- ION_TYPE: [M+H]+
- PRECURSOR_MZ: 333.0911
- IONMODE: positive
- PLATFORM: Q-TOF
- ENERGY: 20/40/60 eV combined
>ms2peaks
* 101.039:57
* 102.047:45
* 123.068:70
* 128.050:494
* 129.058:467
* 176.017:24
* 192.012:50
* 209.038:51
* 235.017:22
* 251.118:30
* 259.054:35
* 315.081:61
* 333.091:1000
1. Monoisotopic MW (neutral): 332.0831
2. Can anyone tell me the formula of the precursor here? C16H17N2O4S+
3. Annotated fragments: 315.081 C16H15N2O3S+; 259.054 C13H11N2O2S+; 209.038 C9H9N2O2S+; 192.012 C9H6NO2S+; 129.058 C9H7N+; 128.050 C9H6N+; 123.068 C7H9NO+
4. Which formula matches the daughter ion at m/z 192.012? C9H6NO2S+
5. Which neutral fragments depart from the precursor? H2O (water) to 315.081, C3H6O2 (C3H6O2 (methyl acetate or propionic acid)) to 259.054
6. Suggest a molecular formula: C16H16N2O4S
7. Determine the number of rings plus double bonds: 10
8. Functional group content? carboxylic acid, sulfonamide, benzene ring, pyridine, pyrrolidine
9. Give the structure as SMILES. O=S(=O)(c1cnc2ccccc2c1)N1C2CCC1C(C(=O)O)C2
